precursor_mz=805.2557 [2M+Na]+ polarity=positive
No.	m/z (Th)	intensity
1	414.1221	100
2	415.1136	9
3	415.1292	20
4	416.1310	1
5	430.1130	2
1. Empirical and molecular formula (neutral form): C22H18FN3O3
2. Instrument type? Bruker timsTOF Pro 2
3. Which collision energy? 20 eV
4. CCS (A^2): 271.6
